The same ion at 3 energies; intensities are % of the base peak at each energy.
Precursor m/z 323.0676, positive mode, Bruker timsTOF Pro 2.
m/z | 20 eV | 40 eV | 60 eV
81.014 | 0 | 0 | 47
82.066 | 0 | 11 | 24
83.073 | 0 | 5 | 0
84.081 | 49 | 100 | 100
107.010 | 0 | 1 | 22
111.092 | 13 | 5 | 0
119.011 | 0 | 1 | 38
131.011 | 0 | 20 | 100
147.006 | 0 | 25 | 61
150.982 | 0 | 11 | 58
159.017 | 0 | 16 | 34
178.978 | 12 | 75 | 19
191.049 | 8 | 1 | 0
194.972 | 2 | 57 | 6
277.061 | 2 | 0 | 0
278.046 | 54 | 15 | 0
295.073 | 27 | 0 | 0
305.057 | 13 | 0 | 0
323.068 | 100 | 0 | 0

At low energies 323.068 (C12H14F3N2O3S+) dominates the spectrum; 84.081 (C5H10N+) does so at high energies.
- Precursor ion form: [M+H]+
- Which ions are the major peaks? 305.057 C12H12F3N2O2S+, 295.073 C11H14F3N2O2S+, 278.046 C11H11F3NO2S+, 194.972 C6H2F3O2S+, 178.978 C6H2F3OS+, 150.982 C5H2F3S+, 131.011 C6H2F3+, 111.092 C6H11N2+
- Formula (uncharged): C12H13F3N2O3S
- Structure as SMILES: O=C1NCCCCC1NS(=O)(=O)c1ccc(F)c(F)c1F
